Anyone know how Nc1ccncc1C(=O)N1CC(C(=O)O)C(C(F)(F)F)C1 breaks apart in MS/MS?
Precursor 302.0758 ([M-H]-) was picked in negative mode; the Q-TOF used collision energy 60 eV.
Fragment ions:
118.041  1.00 "C6H4N3-"; 146.036  0.26 "C7H4N3O-"; 93.046  0.17 "C5H5N2-"; 183.043  0.12; 196.051  0.02 "C11H6N3O-"
Collision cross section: 158.6
